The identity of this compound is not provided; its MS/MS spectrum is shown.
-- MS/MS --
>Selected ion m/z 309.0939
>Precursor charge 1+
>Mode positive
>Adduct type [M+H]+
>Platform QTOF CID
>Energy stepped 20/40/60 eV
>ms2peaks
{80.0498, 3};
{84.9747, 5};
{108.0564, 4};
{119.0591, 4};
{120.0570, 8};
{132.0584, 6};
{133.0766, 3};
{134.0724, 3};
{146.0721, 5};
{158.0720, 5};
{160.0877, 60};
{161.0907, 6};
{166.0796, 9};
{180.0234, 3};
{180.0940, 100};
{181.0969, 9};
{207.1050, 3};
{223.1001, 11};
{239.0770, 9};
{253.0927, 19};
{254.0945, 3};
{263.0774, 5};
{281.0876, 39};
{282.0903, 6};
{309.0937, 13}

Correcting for [M+H]+, the parent compound comes out at 309.0939 - 1.0073 = 308.0866 Da.
62 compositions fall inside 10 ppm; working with C12H13FN6OS (+3.5 ppm; RDBE 9).
Here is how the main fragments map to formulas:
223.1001 C10H12FN4O+, loss of C2H2N2S
180.0940 C9H11FN3+, loss of C3H3N3OS
119.0591 C7H7N2+, loss of C5H7FN4OS
80.0498 C5H6N+, loss of C7H8FN5OS
Structural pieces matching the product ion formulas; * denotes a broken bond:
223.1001 *C(=O)NCC1CC(F)CN1c1cccnn1
180.0940 *CC1CC(F)CN1c1cccnn1
Spectrum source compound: O=C(NCC1CC(F)CN1c1cccnn1)c1cnns1, C12H13FN6OS.
No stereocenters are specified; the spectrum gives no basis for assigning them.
